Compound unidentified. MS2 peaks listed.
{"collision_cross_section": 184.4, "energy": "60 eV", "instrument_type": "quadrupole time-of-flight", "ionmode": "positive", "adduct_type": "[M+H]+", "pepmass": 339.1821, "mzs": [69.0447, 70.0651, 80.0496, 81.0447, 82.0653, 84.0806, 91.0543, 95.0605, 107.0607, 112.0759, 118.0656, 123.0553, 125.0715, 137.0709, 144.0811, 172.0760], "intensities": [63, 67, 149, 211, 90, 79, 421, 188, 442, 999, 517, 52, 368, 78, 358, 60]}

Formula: C19H22N4O2
Groups: tertiary amine; benzene ring; morpholine; pyrazole
Smiles: Cc1ccc(-c2cc(CN3CCOC(Cn4cccn4)C3)on2)cc1
